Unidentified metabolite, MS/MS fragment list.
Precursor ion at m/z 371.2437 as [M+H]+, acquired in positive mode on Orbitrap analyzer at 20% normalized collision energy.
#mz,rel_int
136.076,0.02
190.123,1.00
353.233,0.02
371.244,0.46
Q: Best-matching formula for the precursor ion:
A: C21H31N4O2+
Q: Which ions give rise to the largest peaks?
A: 190.123 C12H16NO+
Q: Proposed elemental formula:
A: C21H30N4O2
Q: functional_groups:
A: alcohol, methoxy, secondary amine, aniline nitrogen, benzene ring, piperidine, pyrazole
Q: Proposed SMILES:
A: COc1ccccc1N1CCC(NC2CC(Cn3cccn3)CC2O)CC1
